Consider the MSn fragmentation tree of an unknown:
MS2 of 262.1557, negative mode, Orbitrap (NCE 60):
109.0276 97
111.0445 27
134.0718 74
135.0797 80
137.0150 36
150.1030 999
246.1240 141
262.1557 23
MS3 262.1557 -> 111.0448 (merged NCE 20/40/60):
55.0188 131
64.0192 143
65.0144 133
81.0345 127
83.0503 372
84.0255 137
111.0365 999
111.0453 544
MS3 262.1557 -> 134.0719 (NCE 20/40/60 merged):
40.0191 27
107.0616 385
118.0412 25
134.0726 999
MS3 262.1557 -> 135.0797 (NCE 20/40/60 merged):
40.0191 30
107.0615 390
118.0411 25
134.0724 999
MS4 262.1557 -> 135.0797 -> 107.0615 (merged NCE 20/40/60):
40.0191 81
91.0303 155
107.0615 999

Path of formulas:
C14H20N3O2- -(C8H13N3)-> C6H7O2-
C14H20N3O2- -(C7H12O2)-> C7H8N3-
C14H20N3O2- -(C7H11O2)-> C7H9N3- -(CH2N)-> C6H7N2-
adduct	[M-H]-
formula	C14H21N3O2
smiles	C1CC(C(=O)Nc2cnc(C(C)(C)C)nc2)CCO1
